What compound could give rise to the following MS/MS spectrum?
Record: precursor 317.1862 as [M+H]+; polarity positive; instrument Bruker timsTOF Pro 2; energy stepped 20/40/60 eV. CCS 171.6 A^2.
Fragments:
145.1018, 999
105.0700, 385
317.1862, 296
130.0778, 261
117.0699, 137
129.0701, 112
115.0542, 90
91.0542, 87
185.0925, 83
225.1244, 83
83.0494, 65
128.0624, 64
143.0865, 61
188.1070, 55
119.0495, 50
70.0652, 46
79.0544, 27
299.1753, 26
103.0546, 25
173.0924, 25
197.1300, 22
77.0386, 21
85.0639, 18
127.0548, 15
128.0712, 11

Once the [M+H]+ adduct is accounted for, M = 317.1862 - 1.0073 = 316.1789 Da.
With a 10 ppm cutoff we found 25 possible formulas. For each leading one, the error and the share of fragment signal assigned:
C18H24N2O3 +0.7 ppm, 99%
C16H21FN6 -7.1 ppm, 87%
C14H20N8O +9.2 ppm, 91%
Discriminating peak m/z 185.0925: C18H24N2O3 explains as C8H13N2O3+; C14H20N8O has no candidate.
Final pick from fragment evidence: C18H24N2O3, at +0.7 ppm, RDBE 8.
Peak-by-peak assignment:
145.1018 C11H13+, loss of C7H12N2O3
130.0778 C10H10+, loss of C8H15N2O3
129.0701 C10H9+, loss of C8H16N2O3
117.0699 C9H9+, loss of C9H16N2O3
105.0700 C8H9+, loss of C10H16N2O3
Fragment-to-structure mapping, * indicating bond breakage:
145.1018 *CCCC(*)c1ccc(C)cc1
130.0778 *CCC(*)c1ccc(C)cc1
129.0701 *CCC(*)c1ccc(C)cc1
117.0699 *CC(*)c1ccc(C)cc1
Result: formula C18H24N2O3, SMILES C1CC(CNC(=O)C(=O)N2CCCC2c2ccc(C)cc2)CO1
